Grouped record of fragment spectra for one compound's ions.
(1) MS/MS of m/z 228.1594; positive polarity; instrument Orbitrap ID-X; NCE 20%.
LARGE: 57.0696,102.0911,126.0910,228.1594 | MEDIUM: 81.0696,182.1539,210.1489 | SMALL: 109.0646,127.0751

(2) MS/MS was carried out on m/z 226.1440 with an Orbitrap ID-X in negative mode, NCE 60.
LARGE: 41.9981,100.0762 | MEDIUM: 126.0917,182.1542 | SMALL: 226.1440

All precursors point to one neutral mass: 227.1521 from 228.1594 as [M+H]+; 227.1513 from 226.1440 as [M-H]-.
1. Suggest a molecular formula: C12H21NO3
2. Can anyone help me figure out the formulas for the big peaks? from the [M-H]- precursor, 182.1542 C11H20NO-, 126.0917 C7H12NO-, 100.0762 C5H10NO-, 41.9981 CNO-
3. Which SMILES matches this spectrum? CC(C)(C)C(=O)NC1CCC(C(=O)O)CC1
